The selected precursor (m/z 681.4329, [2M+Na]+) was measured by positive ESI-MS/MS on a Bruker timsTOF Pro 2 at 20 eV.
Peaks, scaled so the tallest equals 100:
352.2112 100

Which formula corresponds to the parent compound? C18H27N5O. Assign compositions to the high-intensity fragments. 352.2112 C18H27N5NaO+.
